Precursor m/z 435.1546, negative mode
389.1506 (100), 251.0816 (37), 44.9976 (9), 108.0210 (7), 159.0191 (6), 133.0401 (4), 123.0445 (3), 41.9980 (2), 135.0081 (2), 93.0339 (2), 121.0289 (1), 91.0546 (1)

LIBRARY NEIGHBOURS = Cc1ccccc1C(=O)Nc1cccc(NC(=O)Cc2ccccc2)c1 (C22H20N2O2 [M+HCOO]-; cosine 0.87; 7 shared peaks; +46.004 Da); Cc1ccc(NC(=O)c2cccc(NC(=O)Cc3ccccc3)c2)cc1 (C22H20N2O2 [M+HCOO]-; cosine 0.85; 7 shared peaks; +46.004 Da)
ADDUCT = [M+HCOO]-
FORMULA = C23H22N2O4
FRAGMENTS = 251.0816 C15H11N2O2-; 159.0191 C8H3N2O2-; 133.0401 C7H5N2O-
SMILES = COc1cccc(OC)c1C(=O)Nc1cccc(NC(=O)c2ccccc2C)c1
INSTRUMENT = Orbitrap ID-X
COLLISION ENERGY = merged NCE 15/20/60
